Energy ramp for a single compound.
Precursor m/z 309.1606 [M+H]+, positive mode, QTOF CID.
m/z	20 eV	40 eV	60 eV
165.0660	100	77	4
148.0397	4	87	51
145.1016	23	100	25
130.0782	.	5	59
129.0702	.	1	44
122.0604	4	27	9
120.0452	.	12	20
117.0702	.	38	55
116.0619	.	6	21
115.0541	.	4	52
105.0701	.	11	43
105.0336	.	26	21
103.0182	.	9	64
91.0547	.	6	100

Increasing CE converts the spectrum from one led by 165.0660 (C8H9N2O2+) to one led by 91.0547 (C7H7+).
Chemical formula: C19H20N2O2. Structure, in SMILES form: c1cc(C(=O)NC2(C)CCc3ccccc3C2)ccc1C(N)=O.
